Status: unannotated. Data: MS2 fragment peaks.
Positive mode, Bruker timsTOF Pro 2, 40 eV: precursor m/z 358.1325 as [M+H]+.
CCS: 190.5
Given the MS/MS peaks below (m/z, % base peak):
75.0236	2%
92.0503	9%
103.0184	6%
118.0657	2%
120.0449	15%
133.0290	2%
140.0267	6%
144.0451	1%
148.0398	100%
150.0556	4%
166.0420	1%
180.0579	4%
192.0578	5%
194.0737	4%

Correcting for [M+H]+, the parent compound comes out at 358.1325 - 1.0073 = 357.1252 Da.
Filtering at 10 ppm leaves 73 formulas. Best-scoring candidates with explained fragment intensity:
C12H20ClN9S +0.4 ppm, 100%
C19H20ClN3O2 +2.3 ppm, 100%
C14H21Cl2N7 +4.7 ppm, 100%
Candidates C19H20ClN3O2 and C14H21Cl2N7 explain the spectrum equally; C19H20ClN3O2 is correct (+2.3 ppm, RDBE 11).
Identify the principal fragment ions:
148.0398 C8H6NO2+, loss of C11H15ClN2
140.0267 C7H7ClN+, loss of C12H14N2O2
120.0449 C7H6NO+, loss of C12H15ClN2O
103.0184 C7H3O+, loss of C12H18ClN3O
92.0503 C6H6N+, loss of C13H15ClN2O2
This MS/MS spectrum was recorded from NC(=O)c1cccc(C(=O)NCC2CCN(c3ccc(Cl)cc3)C2)c1, which has the formula C19H20ClN3O2.
